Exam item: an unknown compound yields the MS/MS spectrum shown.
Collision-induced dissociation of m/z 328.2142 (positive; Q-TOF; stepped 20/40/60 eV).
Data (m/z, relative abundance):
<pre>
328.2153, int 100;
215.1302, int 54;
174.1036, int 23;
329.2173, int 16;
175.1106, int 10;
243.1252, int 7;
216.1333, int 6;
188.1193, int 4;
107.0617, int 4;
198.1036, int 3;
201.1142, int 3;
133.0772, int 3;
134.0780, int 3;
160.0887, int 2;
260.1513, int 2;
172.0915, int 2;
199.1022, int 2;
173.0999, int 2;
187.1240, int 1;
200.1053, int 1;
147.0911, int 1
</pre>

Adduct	[M+H]+
Neutral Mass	327.2059
Precursor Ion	C18H26N5O+
Fragments	243.1252 C13H15N4O+; 215.1302 C12H15N4+; 188.1193 C11H14N3+; 174.1036 C10H12N3+; 107.0617 C6H7N2+
Formula	C18H25N5O
Rdbe	9
Groups	amide; pyrazole; pyrimidine
Smiles	C=C(CC)CNC(=O)Cc1c(C)nn(-c2nc(C)cc(C)n2)c1C
